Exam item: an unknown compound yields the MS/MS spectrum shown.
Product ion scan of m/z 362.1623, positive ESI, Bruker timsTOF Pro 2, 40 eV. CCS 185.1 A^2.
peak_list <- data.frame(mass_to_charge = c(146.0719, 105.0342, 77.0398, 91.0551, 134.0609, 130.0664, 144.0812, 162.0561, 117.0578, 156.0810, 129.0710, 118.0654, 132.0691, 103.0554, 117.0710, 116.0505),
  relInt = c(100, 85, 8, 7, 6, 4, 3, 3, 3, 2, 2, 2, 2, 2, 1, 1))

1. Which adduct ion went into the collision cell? [M+H]+
2. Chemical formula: C20H19N5O2
3. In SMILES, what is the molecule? O=C(NCC(=O)N1CC(n2cc(-c3ccccc3)nn2)C1)c1ccccc1
